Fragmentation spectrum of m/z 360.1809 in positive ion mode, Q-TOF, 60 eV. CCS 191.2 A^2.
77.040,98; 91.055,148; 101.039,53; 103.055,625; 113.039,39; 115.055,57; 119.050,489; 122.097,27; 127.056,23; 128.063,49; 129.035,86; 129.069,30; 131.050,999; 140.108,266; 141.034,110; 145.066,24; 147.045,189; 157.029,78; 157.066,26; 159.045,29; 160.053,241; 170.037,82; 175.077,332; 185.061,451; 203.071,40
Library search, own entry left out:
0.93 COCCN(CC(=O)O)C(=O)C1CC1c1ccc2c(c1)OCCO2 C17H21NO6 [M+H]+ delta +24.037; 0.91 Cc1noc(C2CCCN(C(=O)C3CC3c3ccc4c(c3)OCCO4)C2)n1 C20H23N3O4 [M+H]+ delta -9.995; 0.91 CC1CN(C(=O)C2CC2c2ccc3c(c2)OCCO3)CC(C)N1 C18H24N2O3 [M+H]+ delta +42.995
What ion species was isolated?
[M+H]+
Suggest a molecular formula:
C20H25NO5
Assigned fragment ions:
131.050 C9H7O+; 119.050 C8H7O+; 103.055 C8H7+
Which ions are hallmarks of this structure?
91.055 = benzyl/tropylium; 77.040 = phenyl
Structure, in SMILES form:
O=C(O)CCC1CCCCN1C(=O)C1CC1c1ccc2c(c1)OCCO2
Name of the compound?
3-{1-[2-(2,3-dihydro-1,4-benzodioxin-6-yl)cyclopropanecarbonyl]piperidin-2-yl}propanoic acid
